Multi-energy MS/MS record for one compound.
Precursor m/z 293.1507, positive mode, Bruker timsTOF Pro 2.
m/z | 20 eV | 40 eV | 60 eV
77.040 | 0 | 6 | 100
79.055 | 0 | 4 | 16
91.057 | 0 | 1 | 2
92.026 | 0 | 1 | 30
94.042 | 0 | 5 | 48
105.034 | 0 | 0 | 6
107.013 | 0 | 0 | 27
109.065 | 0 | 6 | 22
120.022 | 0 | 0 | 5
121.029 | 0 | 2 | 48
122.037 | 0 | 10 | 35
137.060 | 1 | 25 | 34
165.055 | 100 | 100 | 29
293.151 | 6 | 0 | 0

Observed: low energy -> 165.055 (C9H9O3+) base peak; high energy -> 77.040 (C6H5+) base peak.
PRECURSOR_TYPE: [M+H]+. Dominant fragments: 165.055 C9H9O3+, 137.060 C8H9O2+, 122.037 C7H6O2+, 121.029 C7H5O2+, 109.065 C7H9O+, 94.042 C6H6O+, 92.026 C6H4O+, 79.055 C6H7+. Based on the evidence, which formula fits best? C15H20N2O4. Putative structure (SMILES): COc1ccc(C(=O)N2CCC(C(N)=O)CC2)cc1OC.
